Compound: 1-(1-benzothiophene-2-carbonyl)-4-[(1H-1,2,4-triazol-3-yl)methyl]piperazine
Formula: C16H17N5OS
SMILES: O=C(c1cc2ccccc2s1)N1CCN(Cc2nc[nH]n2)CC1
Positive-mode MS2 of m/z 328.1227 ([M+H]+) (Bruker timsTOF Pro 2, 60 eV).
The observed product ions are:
strong (>30%): 161.006 [C9H5OS+] 133.011 [C8H5S+] 89.039
Collision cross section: 183.7
